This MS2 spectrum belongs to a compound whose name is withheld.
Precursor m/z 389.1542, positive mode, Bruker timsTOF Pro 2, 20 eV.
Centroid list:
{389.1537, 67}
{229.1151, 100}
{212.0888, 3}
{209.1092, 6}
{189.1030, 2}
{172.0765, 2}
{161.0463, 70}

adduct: [M+H]+
formula: C18H18F2N6O2
smiles: O=C(Nc1nc2ccccn2n1)NC1CCN(c2ccccc2OC(F)F)C1
